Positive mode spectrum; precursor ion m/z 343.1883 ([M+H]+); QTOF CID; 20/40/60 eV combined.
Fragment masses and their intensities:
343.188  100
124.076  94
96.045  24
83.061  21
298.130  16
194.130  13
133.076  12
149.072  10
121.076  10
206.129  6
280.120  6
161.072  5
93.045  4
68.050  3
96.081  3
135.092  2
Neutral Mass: 342.1804
Precursor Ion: C17H23N6O2+
Fragments: 298.130 C15H16N5O2+; 194.130 C10H16N3O+; 124.076 C7H10NO+; 96.045 C5H6NO+; 83.061 C4H7N2+
Neutral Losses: C2H7N (dimethylamine or ethylamine) to 298.130
Formula: C17H22N6O2
Rdbe: 10
Groups: amide, lactam, imidazole
Smiles: CCN1C(=O)CC(CNC(=O)c2cnc(C)cn2)C1c1nccn1C
